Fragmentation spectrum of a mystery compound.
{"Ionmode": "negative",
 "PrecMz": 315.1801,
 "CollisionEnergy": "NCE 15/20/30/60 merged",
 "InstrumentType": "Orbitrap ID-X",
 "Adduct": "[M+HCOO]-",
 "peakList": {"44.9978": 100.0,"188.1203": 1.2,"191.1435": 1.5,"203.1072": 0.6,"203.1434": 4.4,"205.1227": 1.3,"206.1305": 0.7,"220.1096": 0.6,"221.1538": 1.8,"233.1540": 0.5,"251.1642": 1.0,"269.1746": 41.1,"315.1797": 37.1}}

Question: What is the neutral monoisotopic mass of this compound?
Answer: 270.1831
Question: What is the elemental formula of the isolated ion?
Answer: C16H27O6-
Question: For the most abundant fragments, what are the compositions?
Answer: 269.1746 C15H25O4-; 203.1434 C14H19O-
Question: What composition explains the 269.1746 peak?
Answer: C15H25O4-
Question: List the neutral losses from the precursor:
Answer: CH2O2 (formic acid from the adduct) to 269.1746
Question: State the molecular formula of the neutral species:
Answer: C15H26O4
Question: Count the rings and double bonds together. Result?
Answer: 3
Question: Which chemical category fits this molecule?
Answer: Organic oxygen compounds > Organooxygen compounds > Alcohols and polyols
Question: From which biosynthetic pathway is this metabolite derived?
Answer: Terpenoids > Sesquiterpenoids
Question: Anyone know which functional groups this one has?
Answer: alcohol
Question: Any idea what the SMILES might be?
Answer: CC1(C)CCCC2(C)C1C(O)C=C(CO)C2(O)CO
Question: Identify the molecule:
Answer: 12-Hydroxy-6-epi-albrassitriol
Question: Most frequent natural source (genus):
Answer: Aspergillus
